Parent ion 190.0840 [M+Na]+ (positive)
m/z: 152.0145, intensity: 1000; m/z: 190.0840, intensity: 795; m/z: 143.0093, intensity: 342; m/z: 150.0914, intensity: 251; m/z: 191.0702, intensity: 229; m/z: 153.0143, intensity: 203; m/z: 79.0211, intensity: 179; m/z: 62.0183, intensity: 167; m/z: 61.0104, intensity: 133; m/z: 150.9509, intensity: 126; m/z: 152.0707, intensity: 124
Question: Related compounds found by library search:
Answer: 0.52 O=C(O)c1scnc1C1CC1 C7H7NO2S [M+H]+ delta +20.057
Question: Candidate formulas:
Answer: C9H13NO2 (+0.9 ppm)
Question: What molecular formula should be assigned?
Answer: C9H13NO2
Question: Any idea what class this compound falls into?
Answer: Pyridines and derivatives / Hydropyridines
Question: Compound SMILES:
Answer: CC(=O)C1=C(C)NC(C)CC1=O
Question: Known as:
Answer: (2R)-5-acetyl-2,6-dimethyl-2,3-dihydro-1H-pyridin-4-one
Question: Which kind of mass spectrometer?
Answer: Orbitrap ID-X
Question: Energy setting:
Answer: NCE 30
